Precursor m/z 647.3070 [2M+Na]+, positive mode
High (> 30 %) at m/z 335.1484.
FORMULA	C17H20N4O2
NAME	4-methyl-3-(1-methyl-1H-pyrazol-4-yl)-N-(3-methyl-2-oxopyrrolidin-3-yl)benzamide
SMILES	Cc1ccc(C(=O)NC2(C)CCNC2=O)cc1-c1cnn(C)c1
INSTRUMENT	Bruker timsTOF Pro 2
COLLISION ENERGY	60 eV
CCS	244.2
